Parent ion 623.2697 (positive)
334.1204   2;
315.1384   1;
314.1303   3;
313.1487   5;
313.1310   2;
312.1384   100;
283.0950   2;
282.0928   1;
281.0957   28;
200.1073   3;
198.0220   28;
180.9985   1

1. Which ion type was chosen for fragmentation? [2M+H]+
2. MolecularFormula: C14H21N3O3S
3. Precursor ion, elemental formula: C28H43N6O6S2+
4. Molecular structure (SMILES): CNC1CCCN(C(=O)c2ccc(C)c(S(N)(=O)=O)c2)C1
5. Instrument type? Bruker timsTOF Pro 2
6. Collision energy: 20/40/60 eV combined
7. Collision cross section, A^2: 232.9
